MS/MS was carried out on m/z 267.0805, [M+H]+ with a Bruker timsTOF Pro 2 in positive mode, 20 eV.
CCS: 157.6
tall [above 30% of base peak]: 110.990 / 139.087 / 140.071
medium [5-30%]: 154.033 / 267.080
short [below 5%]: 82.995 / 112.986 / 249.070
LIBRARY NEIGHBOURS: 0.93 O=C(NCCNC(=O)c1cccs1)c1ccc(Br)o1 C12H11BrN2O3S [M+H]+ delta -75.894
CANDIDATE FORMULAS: C12H14N2O3S (+2.7 ppm), C9H13ClF2N4O (-5.2 ppm), C8H14N2O8 (-6.7 ppm), C12H14F4S (-7.6 ppm); 32 CHNOPSFCl formulas within 10 ppm
FORMULA: C12H14N2O3S
SMILES: O=C(NCCN1C(=O)CCCC1=O)c1ccsc1
